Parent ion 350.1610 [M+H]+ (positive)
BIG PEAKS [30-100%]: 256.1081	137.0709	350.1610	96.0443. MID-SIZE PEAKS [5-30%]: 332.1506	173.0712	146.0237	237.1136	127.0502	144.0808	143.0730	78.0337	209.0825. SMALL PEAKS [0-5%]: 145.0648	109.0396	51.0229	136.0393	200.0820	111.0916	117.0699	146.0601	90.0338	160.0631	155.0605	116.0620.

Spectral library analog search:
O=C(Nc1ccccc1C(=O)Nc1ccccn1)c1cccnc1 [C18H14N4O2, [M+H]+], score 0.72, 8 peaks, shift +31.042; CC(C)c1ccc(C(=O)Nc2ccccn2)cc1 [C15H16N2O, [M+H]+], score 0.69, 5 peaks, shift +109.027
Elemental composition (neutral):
C19H19N5O2
What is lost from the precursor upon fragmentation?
H2O (water) to 332.1506
Annotation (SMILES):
CCn1nc(C)cc1C(=O)Nc1cccc(C(=O)Nc2ccccn2)c1
Instrument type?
Orbitrap ID-X
Energy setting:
NCE 20/30/60 merged
